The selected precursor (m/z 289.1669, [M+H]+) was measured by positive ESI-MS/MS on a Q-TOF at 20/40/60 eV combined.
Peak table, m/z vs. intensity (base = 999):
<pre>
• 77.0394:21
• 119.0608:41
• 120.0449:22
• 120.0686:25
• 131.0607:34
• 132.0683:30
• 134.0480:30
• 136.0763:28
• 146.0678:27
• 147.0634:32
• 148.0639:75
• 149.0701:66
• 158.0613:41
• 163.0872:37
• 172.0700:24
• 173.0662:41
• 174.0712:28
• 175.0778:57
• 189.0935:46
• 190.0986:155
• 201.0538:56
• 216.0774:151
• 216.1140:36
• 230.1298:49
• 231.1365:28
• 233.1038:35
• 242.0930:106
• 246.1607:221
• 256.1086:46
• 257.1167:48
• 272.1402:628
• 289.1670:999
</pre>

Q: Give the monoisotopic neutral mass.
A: 288.1586
Q: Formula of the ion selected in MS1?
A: C15H21N4O2+
Q: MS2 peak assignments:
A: 272.1402 C15H18N3O2+; 246.1607 C14H20N3O+; 242.0930 C13H12N3O2+; 216.0774 C11H10N3O2+; 190.0986 C10H12N3O+
Q: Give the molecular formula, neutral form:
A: C15H20N4O2
Q: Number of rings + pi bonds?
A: 8
Q: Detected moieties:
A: methoxy; urea; benzene ring; pyrazole
Q: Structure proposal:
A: COc1ccccc1-n1nc(C(C)(C)C)cc1NC(N)=O
